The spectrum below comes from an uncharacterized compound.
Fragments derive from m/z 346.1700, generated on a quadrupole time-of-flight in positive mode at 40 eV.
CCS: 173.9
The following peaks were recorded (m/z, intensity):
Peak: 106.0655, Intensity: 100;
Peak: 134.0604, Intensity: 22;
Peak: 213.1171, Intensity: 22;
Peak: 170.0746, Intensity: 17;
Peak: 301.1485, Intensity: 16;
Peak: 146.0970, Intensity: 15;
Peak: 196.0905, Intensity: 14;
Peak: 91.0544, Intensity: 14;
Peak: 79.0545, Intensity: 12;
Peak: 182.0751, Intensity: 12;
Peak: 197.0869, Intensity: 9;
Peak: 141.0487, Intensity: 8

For [M+H]+ the neutral molecule weighs 346.1700 - 1.0073 = 345.1627.
Considering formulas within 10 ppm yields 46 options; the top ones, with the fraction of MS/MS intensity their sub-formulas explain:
C17H23N5OS +1.1 ppm, 100%
C14H24FN5O2S -2.2 ppm, 100%
C16H25ClFN3O2 +2.3 ppm, 100%
C15H25FN3O3P +2.8 ppm, 100%
Result: C17H23N5OS (+1.1 ppm, RDBE 9). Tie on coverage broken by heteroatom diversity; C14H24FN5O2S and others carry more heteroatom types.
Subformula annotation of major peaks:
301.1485 C16H21N4S+, loss of formamide (or NH3 + CO) (CH3NO)
213.1171 C9H17N4S+, loss of C8H7NO
170.0746 C7H12N3S+, loss of C10H12N2O
134.0604 C8H8NO+, loss of C9H16N4S
106.0655 C7H8N+, loss of C10H16N4OS
Here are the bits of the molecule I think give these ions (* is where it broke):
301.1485 *C(c1ccccc1)N1CCCN(c2nc(CC)ns2)CC1
213.1171 *N1CCCN(c2nc(CC)ns2)CC1
134.0604 *C(C(N)=O)c1ccccc1
Candidate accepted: c1(N2CCCN(C(C(N)=O)c3ccccc3)CC2)nc(CC)ns1, C17H23N5OS.
